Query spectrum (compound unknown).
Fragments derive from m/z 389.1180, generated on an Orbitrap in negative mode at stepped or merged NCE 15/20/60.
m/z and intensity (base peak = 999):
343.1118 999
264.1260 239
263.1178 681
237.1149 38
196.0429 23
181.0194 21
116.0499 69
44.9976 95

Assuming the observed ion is [M+HCOO]-, M is 389.1180 - 44.9982 = 344.1198 Da.
For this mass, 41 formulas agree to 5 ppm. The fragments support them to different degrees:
C18H20N2O3S +1.0 ppm, 100%
C11H20N8OS2 -1.0 ppm, 100%
C18H18ClFN4 -1.8 ppm, 100%
The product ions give C18H20N2O3S and C11H20N8OS2 the same support; formula: C18H20N2O3S (+1.0 ppm, RDBE 10).
Fragments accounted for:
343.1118 C18H19N2O3S-, loss of formic acid from the adduct (CH2O2)
263.1178 C17H15N2O-, loss of C2H6O4S
116.0499 C8H6N-, loss of C11H15NO5S
Record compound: N-(4-ethylphenyl)-1-(methylsulfonyl)-5-indolinecarboxamide [C18H20N2O3S] N1(S(C)(=O)=O)CCc2cc(C(=O)Nc3ccc(CC)cc3)ccc21
